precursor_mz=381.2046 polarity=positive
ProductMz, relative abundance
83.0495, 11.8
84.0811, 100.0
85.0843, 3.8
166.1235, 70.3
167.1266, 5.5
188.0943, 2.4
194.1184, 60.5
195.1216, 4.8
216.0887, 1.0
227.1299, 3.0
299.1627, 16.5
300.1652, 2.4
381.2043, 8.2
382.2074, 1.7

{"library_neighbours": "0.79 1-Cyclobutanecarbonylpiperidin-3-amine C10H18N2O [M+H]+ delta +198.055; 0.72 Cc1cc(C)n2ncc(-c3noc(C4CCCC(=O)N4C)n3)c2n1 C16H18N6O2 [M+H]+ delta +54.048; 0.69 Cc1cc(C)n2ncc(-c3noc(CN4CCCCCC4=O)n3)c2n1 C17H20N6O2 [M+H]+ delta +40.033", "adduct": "[M+H]+", "formula": "C20H24N6O2", "precursor_ion": "C20H25N6O2+", "groups": "amide; piperidine; pyrazole; pyrimidine", "smiles": "Cc1cc(C)n2ncc(-c3noc(C4CCCCN4C(=O)C4CC4C)n3)c2n1", "instrument": "Bruker timsTOF Pro 2", "collision_energy": "stepped 20/40/60 eV", "ccs": "188.4"}
